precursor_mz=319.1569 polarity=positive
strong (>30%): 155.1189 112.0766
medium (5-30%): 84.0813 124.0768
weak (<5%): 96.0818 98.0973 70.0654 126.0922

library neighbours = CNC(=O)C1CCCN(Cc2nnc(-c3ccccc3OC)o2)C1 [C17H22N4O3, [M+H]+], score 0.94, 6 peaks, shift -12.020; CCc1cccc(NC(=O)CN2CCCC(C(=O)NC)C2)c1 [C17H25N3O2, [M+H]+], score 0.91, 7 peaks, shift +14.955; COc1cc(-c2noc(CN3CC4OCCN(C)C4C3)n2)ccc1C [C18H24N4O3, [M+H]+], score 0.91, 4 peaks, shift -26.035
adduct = [M+H]+
formula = C16H19FN4O2
precursor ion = C16H20FN4O2+
diagnostic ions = 84.0813 = tetrahydropyridinium (piperidine type)
name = 1-{[3-(4-fluorophenyl)-1,2,4-oxadiazol-5-yl]methyl}-N-methylpiperidine-3-carboxamide
smiles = CNC(=O)C1CCCN(Cc2nc(-c3ccc(F)cc3)no2)C1
instrument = Bruker timsTOF Pro 2
collision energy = 40 eV
ccs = 178.5
